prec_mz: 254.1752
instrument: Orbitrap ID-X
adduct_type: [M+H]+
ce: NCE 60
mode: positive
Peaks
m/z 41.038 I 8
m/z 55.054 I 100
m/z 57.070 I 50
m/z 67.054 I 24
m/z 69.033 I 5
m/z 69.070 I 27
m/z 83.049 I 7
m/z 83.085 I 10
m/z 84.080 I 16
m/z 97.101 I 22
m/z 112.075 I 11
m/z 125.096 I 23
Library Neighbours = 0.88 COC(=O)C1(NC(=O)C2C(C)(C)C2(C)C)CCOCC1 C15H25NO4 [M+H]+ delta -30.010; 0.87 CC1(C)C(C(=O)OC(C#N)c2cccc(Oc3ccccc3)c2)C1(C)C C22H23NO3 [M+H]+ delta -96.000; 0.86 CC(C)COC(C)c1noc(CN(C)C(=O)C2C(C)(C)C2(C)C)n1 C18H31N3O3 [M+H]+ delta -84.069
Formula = C14H23NO3
Fragments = 69.070 C5H9+; 57.070 C4H9+; 55.054 C4H7+
Smiles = CC1(C)C(C(=O)N2CCC(C(=O)O)CC2)C1(C)C
